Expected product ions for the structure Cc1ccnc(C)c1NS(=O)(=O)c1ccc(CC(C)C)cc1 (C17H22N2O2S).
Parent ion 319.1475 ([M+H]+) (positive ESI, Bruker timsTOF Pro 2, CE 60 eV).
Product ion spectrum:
122.085 : 100% C7H10N2+ | 121.077 : 38% C7H9N2+ | 94.066 : 36% C6H8N+ | 107.061 : 31% C6H7N2+ | 80.050 : 14% | 93.058 : 6% C6H7N+ | 104.050 : 4% C7H6N+ | 106.065 : 4% C7H8N+ | 77.039 : 2% C6H5+
